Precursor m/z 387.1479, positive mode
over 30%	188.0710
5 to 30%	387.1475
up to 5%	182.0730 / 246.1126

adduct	[M+H]+
formula	C21H23ClN2O3
fragments	188.0710 C11H10NO2+
smiles	N(CCCO)(Cc1cccc(Cl)c1)C(=O)c1ccc2c(c1)CCCC(=O)N2
instrument	Bruker timsTOF Pro 2
collision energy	20 eV
ccs	197.8
